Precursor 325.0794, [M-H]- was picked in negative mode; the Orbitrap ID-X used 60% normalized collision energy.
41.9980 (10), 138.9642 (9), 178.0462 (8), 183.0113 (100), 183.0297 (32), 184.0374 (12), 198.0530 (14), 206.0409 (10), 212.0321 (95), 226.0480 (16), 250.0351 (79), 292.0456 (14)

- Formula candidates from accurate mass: C8H19ClN8S2 (+1.3 ppm), C15H16ClF5 (+1.9 ppm), C21H11FN2O (+3.5 ppm), C15H13F3N2O3 (-3.5 ppm), C14H21Cl2FO3 (+4.6 ppm); 41 CHNOPSFCl formulas within 5 ppm
- State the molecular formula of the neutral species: C15H13F3N2O3
- double_bond_equivalents: 9
